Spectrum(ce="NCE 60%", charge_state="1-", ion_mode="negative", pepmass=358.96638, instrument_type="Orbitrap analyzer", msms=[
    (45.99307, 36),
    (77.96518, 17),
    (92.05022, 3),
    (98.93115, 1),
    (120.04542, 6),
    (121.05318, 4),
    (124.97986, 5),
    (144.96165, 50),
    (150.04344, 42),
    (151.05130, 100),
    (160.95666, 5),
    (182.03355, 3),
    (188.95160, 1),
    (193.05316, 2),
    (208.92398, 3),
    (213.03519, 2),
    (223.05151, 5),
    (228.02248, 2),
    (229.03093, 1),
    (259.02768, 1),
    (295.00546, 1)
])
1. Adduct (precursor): [M-H]-
2. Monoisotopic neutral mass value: 359.9738
3. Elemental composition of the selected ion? C13H9Cl2N2O4S-
4. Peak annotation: 151.05130 C7H7N2O2-, 150.04344 C7H6N2O2-, 144.96165 C6H3Cl2-
5. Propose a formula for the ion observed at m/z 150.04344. C7H6N2O2-
6. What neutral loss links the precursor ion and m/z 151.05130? C6H2Cl2O2S
7. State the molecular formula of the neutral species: C13H10Cl2N2O4S
8. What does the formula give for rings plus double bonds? 9
9. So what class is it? Sulfanilides
10. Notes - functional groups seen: aniline nitrogen, nitro, sulfonamide, benzene ring, aryl chloride
11. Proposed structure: Cc1cc([N+](=O)[O-])ccc1NS(=O)(=O)c1cc(Cl)ccc1Cl
